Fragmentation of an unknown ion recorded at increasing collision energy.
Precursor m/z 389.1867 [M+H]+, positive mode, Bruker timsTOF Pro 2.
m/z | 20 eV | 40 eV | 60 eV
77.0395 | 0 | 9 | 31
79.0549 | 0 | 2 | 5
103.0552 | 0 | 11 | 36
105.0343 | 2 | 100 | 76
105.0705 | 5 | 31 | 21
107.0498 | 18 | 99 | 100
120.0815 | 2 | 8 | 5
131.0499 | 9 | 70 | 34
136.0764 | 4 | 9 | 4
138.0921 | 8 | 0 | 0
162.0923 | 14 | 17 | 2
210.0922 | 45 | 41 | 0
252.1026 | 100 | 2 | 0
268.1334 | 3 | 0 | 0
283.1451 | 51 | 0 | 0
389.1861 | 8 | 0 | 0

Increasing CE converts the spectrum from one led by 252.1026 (C16H14NO2+) to one led by 107.0498 (C7H7O+).
{"fragments": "283.1451 C17H19N2O2+, 252.1026 C16H14NO2+, 210.0922 C14H12NO+, 162.0923 C10H12NO+, 131.0499 C9H7O+, 107.0498 C7H7O+, 105.0705 C8H9+, 105.0343 C7H5O+", "formula": "C24H24N2O3", "smiles": "CN(Cc1ccc(O)cc1)C(=O)CC(NC(=O)c1ccccc1)c1ccccc1"}
